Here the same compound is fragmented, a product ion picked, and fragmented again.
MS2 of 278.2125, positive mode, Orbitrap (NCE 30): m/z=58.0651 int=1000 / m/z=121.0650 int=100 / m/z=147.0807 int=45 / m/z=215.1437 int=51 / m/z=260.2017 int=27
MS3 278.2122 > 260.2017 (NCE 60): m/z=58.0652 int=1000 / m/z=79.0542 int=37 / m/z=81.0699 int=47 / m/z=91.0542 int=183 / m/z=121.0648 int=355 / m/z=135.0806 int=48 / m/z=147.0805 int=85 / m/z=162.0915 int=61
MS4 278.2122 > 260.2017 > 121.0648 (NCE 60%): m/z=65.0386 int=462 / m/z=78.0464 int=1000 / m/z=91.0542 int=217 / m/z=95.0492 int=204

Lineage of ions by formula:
C17H28NO2+ -(H2O)-> C17H26NO+ -(C9H17N)-> C8H9O+
What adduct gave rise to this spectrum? [M+H]+. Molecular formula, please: C17H27NO2. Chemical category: Anisoles. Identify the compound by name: venlafaxine. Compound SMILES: COc1ccc(C(CN(C)C)C2(O)CCCCC2)cc1.
